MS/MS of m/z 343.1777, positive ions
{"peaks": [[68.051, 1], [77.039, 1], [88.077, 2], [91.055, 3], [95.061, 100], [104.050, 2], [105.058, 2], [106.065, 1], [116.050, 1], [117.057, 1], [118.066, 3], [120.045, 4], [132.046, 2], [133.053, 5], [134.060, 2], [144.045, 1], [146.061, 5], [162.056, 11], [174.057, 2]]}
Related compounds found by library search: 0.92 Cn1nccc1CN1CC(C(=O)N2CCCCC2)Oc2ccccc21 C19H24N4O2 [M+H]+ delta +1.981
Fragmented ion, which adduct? [M+H]+
Which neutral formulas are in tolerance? C15H23FN4O4 (+0.3 ppm), C18H22N4O3 (+3.6 ppm), C15H23F5N2O (-7.7 ppm), C15H28F2O4S (+8.1 ppm); 46 CHNOPSFCl formulas within 10 ppm
Formula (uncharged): C18H22N4O3
Elemental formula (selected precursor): C18H23N4O3+
Which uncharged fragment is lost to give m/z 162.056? C9H15N3O
Report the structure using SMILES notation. Cn1nccc1CN1CC(C(=O)N2CCOCC2)Oc2ccccc21
Instrument: Bruker timsTOF Pro 2
Energy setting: 60 eV
